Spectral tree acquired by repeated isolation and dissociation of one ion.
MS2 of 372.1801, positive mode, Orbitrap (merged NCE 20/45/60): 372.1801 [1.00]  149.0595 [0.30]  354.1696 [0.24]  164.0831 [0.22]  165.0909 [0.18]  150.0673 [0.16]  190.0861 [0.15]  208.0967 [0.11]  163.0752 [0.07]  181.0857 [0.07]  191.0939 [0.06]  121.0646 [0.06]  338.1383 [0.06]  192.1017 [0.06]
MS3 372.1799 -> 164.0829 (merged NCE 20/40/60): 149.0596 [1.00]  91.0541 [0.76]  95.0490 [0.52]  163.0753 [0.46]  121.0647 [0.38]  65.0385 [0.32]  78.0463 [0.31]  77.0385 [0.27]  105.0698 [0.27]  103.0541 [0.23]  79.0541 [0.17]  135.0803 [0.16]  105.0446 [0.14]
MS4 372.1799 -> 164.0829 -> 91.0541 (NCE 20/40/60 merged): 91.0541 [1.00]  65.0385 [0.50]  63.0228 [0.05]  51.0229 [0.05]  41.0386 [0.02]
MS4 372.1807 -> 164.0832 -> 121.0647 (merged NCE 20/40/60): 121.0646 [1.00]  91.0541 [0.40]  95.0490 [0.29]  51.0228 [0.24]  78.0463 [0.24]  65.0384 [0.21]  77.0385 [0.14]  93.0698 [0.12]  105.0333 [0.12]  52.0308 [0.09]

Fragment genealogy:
C21H26NO5+ -(C11H14NO3)-> C10H12O2+ -(C3H5O2)-> C7H7+
C21H26NO5+ -(C11H14NO3)-> C10H12O2+ -(C2H3O)-> C8H9O+
adduct	[M+H]+
formula	C21H25NO5
class	Alkaloids and derivatives > Protoberberine alkaloids and derivatives
smiles	COc1cc2c(cc1OC)C1Cc3ccc(OC)c(OC)c3C[N+]1([O-])CC2
name	Corynoxidine
